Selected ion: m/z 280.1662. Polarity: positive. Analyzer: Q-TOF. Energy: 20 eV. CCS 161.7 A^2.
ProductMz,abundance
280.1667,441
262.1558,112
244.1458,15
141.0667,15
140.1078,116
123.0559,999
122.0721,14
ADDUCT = [M+H]+
FORMULA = C14H21N3O3
SMILES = Cc1cc(C(=O)N2CCCCC2CCC(=O)O)nn1C
